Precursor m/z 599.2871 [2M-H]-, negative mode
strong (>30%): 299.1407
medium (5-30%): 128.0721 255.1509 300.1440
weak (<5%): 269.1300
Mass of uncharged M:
300.1474
From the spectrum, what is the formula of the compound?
C17H20N2O3
Can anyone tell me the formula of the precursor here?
C34H39N4O6-
In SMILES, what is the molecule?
Cc1cn(CC(=O)N2CCC(C)(C(=O)O)C2)c2ccccc12
Instrument:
Bruker timsTOF Pro 2
Energy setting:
stepped 20/40/60 eV
CCS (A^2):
242.1
